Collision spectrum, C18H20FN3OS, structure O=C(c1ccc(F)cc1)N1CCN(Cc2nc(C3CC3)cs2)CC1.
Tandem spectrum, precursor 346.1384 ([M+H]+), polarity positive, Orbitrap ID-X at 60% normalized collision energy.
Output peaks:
123.0239	100
138.0372	17
98.0183	11
166.0663	11
221.1089	9
97.0105	6
111.0261	5
304.0896	5
192.0821	3
94.0647	3
110.0054	2
110.0184	2
98.0833	2
